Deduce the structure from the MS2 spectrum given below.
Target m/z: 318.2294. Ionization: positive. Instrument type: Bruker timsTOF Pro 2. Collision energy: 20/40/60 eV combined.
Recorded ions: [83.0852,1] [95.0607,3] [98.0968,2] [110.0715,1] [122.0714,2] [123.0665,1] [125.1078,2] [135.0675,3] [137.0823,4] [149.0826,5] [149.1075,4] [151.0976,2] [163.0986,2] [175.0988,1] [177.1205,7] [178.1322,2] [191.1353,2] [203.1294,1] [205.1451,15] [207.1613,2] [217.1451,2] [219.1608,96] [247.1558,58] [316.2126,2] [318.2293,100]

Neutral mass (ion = [M+H]+): 318.2294 - 1.0073 = 317.2221 Da.
The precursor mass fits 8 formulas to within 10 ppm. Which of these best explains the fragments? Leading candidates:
C17H27N5O +1.8 ppm, 90%
C14H28FN5O2 -1.8 ppm, 6%
C17H35NS2 +3.3 ppm, 28%
C15H32N3O2P -3.4 ppm, 4%
m/z 219.1608 unexplained by C17H35NS2; explained by C17H27N5O as C12H19N4+.
Since C17H27N5O explains more fragment intensity than any rival, it was chosen (+1.8 ppm, RDBE 7).
Given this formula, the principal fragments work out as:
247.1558 C13H19N4O+, loss of pyrrolidine (C4H9N)
219.1608 C12H19N4+, loss of C5H9NO
205.1451 C11H17N4+, loss of C6H11NO
149.0826 C7H9N4+, loss of C10H19NO
137.0823 C6H9N4+, loss of C11H19NO
135.0675 C6H7N4+, loss of C11H21NO
95.0607 C5H7N2+, loss of C12H21N3O
Structure: C(=O)(CN(C)c1cc(N2CCCC(C)C2)ncn1)N1CCCC1 (C17H27N5O).
